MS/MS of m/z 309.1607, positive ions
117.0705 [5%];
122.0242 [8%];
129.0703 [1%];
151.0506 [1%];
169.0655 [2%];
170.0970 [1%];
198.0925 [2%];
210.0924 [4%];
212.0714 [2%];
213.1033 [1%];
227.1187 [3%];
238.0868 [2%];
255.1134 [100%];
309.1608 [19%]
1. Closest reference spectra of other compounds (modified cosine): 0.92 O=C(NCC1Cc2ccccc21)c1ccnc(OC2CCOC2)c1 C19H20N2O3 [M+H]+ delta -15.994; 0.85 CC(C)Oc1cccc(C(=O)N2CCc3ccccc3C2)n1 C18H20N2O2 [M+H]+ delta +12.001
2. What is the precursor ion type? [M+H]+
3. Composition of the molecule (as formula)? C19H20N2O2
4. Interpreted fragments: 255.1134 C15H15N2O2+, 227.1187 C14H15N2O+, 122.0242 C6H4NO2+, 117.0705 C9H9+
5. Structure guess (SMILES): O=C(NCC1Cc2ccccc21)c1ccnc(OC2CCC2)c1
6. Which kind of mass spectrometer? Bruker timsTOF Pro 2
7. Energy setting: 20 eV
8. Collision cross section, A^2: 175.8
